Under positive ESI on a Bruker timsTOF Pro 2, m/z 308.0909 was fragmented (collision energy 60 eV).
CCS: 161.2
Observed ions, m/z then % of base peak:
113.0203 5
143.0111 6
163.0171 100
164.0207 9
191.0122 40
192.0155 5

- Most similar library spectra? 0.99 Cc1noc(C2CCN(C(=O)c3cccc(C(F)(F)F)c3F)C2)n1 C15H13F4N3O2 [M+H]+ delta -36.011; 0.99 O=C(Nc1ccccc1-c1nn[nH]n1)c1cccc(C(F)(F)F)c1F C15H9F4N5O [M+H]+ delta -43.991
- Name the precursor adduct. [M+H]+
- Anyone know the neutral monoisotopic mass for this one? 307.0832
- Assigned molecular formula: C13H13F4NO3
- formula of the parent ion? C13H14F4NO3+
- Major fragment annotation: 163.0171 C7H3F4+
- Which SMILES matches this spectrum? CC(C)C(NC(=O)c1cccc(C(F)(F)F)c1F)C(=O)O
